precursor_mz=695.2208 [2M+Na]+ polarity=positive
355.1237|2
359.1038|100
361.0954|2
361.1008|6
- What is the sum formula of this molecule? C16H20N2O4S
- Instrument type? Bruker timsTOF Pro 2
- Which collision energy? 40 eV
- CCS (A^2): 249.3
